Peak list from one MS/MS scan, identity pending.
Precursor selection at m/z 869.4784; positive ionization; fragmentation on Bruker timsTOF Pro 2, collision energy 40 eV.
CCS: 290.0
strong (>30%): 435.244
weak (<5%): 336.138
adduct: [2M+H]+
neutral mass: 434.2352
precursor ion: C44H69N8O6S2+
fragments: 336.138 C16H22N3O3S+
formula: C22H34N4O3S
rdbe: 8
groups: amide, tertiary amine, sulfonamide, benzene ring, piperazine, pyrrolidine
smiles: O=C(c1ccc(CN2CCN(S(=O)(=O)N3CCCCCC3)CC2)cc1)N1CCCC1
